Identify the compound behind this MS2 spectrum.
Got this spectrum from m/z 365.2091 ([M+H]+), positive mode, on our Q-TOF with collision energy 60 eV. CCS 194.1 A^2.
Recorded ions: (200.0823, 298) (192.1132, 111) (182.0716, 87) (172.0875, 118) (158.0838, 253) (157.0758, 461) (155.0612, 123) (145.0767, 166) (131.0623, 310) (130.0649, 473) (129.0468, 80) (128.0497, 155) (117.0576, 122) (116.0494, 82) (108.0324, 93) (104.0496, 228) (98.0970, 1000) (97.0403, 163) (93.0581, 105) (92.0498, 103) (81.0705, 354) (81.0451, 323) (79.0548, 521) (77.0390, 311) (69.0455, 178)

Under [M+H]+, neutral M equals 365.2091 - 1.0073 = 364.2018 Da.
A 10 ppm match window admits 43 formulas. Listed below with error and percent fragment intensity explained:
C17H25FN6O2 -1.3 ppm, 99%
C20H24N6O +1.8 ppm, 99%
C18H29N4O2P -2.7 ppm, 99%
C19H28N2O5 +5.5 ppm, 95%
C17H28N6OS -7.4 ppm, 97%
Equal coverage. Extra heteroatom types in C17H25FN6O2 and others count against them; C20H24N6O stands (+1.8 ppm, RDBE 12).
Taking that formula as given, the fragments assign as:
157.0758 C10H9N2+, loss of C10H16N4O
130.0649 C9H8N+, loss of C11H17N5O
98.0970 C6H12N+, loss of C14H13N5O
81.0705 C6H9+, loss of C14H16N6O
79.0548 C6H7+, loss of C14H18N6O
Bond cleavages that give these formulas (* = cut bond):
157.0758 *c1cn(-c2ccccc2)nc1C
98.0970 *CC1CCN(*)CC1
79.0548 *c1ccccc1
Identified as Cc1nn(-c2ccccc2)cc1NC(=O)N1CCC(Cn2cccn2)CC1 (molecular formula C20H24N6O).
